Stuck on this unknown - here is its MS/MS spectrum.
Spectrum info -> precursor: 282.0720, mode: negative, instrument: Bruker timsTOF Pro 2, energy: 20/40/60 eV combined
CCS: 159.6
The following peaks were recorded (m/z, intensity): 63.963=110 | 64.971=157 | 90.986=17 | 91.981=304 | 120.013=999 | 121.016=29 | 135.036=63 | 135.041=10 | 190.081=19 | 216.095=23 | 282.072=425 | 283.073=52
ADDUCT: [M-H]-
FORMULA: C12H14FN3O2S
SMILES: N#Cc1ccc(NCCN2CCCS2(=O)=O)c(F)c1
